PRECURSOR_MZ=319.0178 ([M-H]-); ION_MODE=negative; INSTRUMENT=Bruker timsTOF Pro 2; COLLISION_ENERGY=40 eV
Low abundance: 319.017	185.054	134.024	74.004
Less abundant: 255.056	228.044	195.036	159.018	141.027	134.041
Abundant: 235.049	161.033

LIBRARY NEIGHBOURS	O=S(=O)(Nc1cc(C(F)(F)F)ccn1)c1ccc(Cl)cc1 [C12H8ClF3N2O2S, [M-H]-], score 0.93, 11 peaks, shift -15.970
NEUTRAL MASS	320.0243
FORMULA	C12H8F4N2O2S
FRAGMENTS	161.033 C6H4F3N2-, 159.018 C6H2F3N2-, 141.027 C6H3F2N2-
GROUPS	sulfonamide, benzene ring, pyridine, trifluoromethyl, aryl fluoride
SMILES	O=S(=O)(Nc1cc(C(F)(F)F)ccn1)c1cccc(F)c1
